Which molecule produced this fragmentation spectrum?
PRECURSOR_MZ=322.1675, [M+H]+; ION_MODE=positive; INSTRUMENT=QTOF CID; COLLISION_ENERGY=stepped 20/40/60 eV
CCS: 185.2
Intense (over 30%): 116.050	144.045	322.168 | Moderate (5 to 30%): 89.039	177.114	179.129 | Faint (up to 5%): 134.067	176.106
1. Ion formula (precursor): C18H20N5O+
2. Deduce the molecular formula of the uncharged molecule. C18H19N5O
3. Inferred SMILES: CCNc1cc2c(nn1)CCN(C(=O)c1ccc3cc[nH]c3c1)C2
4. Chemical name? N-ethyl-6-(1H-indole-6-carbonyl)-5H,6H,7H,8H-pyrido[4,3-c]pyridazin-3-amine
